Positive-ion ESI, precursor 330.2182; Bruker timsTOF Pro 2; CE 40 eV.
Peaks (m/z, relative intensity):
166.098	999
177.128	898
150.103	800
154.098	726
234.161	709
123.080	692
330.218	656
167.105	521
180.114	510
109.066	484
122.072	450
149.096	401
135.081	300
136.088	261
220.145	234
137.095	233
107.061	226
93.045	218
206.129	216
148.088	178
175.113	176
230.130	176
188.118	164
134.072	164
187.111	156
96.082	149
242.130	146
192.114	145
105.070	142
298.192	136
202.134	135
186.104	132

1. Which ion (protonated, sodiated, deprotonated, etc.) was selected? [M+H]+
2. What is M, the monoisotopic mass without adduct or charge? 329.2103
3. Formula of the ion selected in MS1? C19H28N3O2+
4. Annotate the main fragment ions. 177.128 C12H17O+; 166.098 C8H12N3O+; 150.103 C8H12N3+
5. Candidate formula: C19H27N3O2
6. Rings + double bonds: 8
7. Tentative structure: CCc1ccc(C2CC(C)CCN2c2cc(C)nc(COC)n2)o1
